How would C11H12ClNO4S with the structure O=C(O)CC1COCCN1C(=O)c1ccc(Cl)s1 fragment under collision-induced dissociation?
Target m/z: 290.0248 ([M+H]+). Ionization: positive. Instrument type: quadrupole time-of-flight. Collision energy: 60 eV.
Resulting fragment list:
<mz>72.985 86.061 116.957 144.952</mz>
<int>28 2 20 100</int>
<ann>"" "C4H8NO+" "C4H2ClS+" "C5H2ClOS+"</ann>
